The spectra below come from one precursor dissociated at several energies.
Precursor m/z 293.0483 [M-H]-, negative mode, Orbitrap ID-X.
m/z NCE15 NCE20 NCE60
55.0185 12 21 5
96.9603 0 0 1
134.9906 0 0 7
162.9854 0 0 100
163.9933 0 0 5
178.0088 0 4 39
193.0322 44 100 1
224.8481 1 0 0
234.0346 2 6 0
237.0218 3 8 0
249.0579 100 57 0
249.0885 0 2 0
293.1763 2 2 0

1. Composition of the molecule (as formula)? C14H14O5S
2. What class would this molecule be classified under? Organoheterocyclic compounds > Benzothiophenes > 1-benzothiophenes
3. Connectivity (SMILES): COc1cc2cc(C(=O)CCC(=O)O)sc2cc1OC
4. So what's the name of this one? MSA-2
